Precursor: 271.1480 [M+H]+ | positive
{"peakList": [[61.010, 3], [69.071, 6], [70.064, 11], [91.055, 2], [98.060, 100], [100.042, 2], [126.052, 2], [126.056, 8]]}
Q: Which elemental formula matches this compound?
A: C13H22N2O2S
Q: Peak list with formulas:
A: 126.056 C6H8NO2+, 98.060 C5H8NO+, 70.064 C4H8N+
Q: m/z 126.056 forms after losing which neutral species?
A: C7H15NS
Q: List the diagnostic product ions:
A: 70.064 = pyrrolinium (proline/pyrrolidine immonium)
Q: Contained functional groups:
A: amide; lactam; thioether
Q: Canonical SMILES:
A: CN1CC(C(=O)NCCSC2CCCC2)CC1=O
Q: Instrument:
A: Bruker timsTOF Pro 2
Q: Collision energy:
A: 60 eV
Q: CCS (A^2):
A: 169.0
